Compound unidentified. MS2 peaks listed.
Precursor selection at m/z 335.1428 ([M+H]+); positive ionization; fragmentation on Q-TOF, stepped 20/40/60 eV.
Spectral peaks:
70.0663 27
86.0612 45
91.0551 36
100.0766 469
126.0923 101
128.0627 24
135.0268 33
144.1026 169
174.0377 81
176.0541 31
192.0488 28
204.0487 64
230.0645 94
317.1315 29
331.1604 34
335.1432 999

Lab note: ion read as [M+H]+, so M = 335.1428 - 1.0073 = 334.1355 Da.
62 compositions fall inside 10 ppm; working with C17H22N2O3S (+1.2 ppm; RDBE 8).
Working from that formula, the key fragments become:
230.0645 C13H12NOS+, loss of C4H11NO2
204.0487 C11H10NOS+, loss of C6H13NO2
176.0541 C10H10NS+, loss of C7H13NO3
174.0377 C10H8NS+, loss of C7H15NO3
144.1026 C7H14NO2+, loss of C10H9NOS
126.0923 C7H12NO+, loss of C10H11NO2S
100.0766 C5H10NO+, loss of C12H13NO2S; methylene-morpholinium
91.0551 C7H7+, loss of C10H16N2O3S
86.0612 C4H8NO+, loss of C13H15NO2S
Cleaved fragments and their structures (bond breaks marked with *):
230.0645 *CC(*)COc1ccc(-c2csc(C)n2)cc1
204.0487 *COc1ccc(-c2csc(C)n2)cc1
176.0541 *c1ccc(-c2csc(C)n2)cc1
174.0377 *c1ccc(-c2csc(C)n2)cc1
We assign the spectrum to 1-[4-(2-methyl-1,3-thiazol-4-yl)phenoxy]-3-(morpholin-4-yl)propan-2-ol, formula C17H22N2O3S, SMILES Cc1nc(-c2ccc(OCC(O)CN3CCOCC3)cc2)cs1.
